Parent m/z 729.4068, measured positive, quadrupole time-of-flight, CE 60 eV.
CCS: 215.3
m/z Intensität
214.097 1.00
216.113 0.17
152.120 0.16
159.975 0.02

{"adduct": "[2M+H]+", "formula": "C20H24N6O", "fragments": "216.113 C12H14N3O+; 214.097 C12H12N3O+", "rdbe": "12", "groups": "urea; benzene ring; piperidine; imidazole; pyrazole", "name": "N-[1-(2,4-dimethylphenyl)-1H-pyrazol-4-yl]-4-(1H-imidazol-2-yl)piperidine-1-carboxamide", "smiles": "Cc1ccc(-n2cc(NC(=O)N3CCC(c4ncc[nH]4)CC3)cn2)c(C)c1"}
